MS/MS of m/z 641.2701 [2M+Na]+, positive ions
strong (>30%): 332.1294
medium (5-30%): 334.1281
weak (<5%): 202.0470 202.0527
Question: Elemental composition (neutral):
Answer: C16H23NO3S
Question: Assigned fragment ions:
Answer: 332.1294 C16H23NNaO3S+
Question: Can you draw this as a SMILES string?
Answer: O=S(=O)(CCC1CCOC1)NC1CCCc2ccccc21
Question: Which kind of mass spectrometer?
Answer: Bruker timsTOF Pro 2
Question: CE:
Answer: 20/40/60 eV combined
Question: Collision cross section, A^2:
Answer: 238.3
